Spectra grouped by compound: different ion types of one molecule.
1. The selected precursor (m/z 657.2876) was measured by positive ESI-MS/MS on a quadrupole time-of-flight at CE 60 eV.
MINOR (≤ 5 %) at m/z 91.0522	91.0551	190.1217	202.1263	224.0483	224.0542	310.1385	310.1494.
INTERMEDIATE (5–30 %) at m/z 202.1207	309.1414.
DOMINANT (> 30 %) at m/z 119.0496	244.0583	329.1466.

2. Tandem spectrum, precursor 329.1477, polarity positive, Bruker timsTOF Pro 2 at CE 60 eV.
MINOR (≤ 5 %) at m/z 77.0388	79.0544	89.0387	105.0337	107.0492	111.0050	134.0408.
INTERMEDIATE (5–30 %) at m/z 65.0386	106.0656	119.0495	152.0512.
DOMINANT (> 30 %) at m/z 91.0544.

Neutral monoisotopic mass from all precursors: 328.1402 from 657.2876 as [2M+H]+; 328.1404 from 329.1477 as [M+H]+.
- Molecular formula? C16H19F3N2O2
- Assign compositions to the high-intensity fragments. from the [M+H]+ precursor, 119.0495 C8H7O+, 106.0656 C7H8N+, 91.0544 C7H7+, 77.0388 C6H5+, 65.0386 C5H5+
- Output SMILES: O=C(CC(F)(F)F)NCc1cccc(C(=O)N2CCCCC2)c1
